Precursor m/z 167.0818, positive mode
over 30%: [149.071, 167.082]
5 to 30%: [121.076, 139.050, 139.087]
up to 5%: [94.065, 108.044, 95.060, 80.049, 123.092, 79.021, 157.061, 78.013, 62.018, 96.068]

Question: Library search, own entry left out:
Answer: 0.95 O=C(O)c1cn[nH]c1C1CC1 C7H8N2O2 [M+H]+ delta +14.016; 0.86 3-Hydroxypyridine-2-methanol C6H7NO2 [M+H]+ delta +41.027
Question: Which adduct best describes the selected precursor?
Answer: [M+H]+
Question: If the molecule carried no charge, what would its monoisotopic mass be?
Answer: 166.0742
Question: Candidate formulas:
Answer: C8H10N2O2 (+1.8 ppm)
Question: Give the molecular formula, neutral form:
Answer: C8H10N2O2
Question: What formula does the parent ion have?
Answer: C8H11N2O2+
Question: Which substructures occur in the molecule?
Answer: carboxylic acid; pyrazole
Question: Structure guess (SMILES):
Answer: Cn1cc(C(=O)O)c(C2CC2)n1
Question: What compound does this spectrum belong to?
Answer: 3-cyclopropyl-1-methyl-1H-pyrazole-4-carboxylic acid
Question: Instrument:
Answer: Orbitrap ID-X
Question: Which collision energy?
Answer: NCE 20%
